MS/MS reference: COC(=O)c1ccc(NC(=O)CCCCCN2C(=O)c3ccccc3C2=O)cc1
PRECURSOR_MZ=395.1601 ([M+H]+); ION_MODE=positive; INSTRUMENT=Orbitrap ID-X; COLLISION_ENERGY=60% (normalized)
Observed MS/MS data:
69.0695 38 C5H9+
79.0539 128 C6H7+
97.0644 127 C6H9O+
120.0440 202 C7H6NO+
130.0284 188 C8H4NO+
148.0389 142 C8H6NO2+
152.0703 83 C8H10NO2+
160.0389 999 C9H6NO2+
